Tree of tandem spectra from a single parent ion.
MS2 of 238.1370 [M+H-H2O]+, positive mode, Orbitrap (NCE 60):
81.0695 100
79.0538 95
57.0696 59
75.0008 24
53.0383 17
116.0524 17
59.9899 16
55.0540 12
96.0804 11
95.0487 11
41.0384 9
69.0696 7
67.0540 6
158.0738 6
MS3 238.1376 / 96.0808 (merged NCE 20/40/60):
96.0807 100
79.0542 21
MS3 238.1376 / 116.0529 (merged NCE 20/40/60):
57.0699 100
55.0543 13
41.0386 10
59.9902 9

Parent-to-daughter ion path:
C12H20N3S+, minus C6H10N2S gives C6H10N+
Predicted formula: C12H21N3OS. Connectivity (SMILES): CC(C)(C)c1nsc(NCC2(O)CCCC2)n1.
